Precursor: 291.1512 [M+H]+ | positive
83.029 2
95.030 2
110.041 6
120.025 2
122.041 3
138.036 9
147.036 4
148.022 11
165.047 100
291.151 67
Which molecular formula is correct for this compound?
C16H19FN2O2
Peak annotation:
165.047 C8H6FN2O+; 148.022 C8H3FNO+; 147.036 C8H4FN2+
What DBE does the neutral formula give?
8
Which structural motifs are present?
alcohol; benzene ring; pyrimidine; aryl fluoride
Which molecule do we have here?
3-(3-cyclopentyl-2-hydroxypropyl)-7-fluoro-3,4-dihydroquinazolin-4-one
Best-matching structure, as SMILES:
O=c1c2ccc(F)cc2ncn1CC(O)CC1CCCC1
MS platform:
Bruker timsTOF Pro 2
Which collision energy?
20/40/60 eV combined
Collision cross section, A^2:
170.3
